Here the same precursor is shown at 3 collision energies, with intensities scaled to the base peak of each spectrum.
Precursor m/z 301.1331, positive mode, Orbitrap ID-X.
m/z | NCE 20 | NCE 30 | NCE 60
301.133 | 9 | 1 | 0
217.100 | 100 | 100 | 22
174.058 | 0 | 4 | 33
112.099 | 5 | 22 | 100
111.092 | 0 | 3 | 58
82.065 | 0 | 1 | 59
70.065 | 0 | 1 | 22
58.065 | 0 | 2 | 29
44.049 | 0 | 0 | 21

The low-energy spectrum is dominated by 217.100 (C9H17N2O2S+), the high-energy spectrum by 112.099 (C6H12N2+).
1. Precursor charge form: [M+H]+
2. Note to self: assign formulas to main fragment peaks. 217.100 C9H17N2O2S+; 174.058 C7H12NO2S+; 112.099 C6H12N2+; 111.092 C6H11N2+; 82.065 C5H8N+; 70.065 C4H8N+; 58.065 C3H8N+; 44.049 C2H6N+
3. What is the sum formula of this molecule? C12H20N4O3S
4. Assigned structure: Cc1nc(CN2CCCN(S(=O)(=O)C3CC3)CC2)no1
